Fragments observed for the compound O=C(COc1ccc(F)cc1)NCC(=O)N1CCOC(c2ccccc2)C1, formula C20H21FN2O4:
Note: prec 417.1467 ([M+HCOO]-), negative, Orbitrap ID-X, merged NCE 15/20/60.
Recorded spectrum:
Abundant (30-100%): 371.141 111.024 44.998
Less abundant (5-30%): 119.050 [C8H7O-] 313.135 124.056 [C7H7FN-] 206.081 168.046 353.131
Low abundance (0-5%): 41.998 [CNO-] 114.019 [C4H4NO3-]
